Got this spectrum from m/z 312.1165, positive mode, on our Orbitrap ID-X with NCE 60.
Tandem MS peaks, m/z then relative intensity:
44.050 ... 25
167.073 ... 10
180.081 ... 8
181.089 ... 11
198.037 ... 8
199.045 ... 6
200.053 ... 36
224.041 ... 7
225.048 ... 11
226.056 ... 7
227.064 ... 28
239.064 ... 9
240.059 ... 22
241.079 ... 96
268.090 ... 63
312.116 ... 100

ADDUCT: [M+H]+
FORMULA: C17H17N3OS
SMILES: Cc1sc2ncnc(N3CCOCC3)c2c1-c1ccccc1
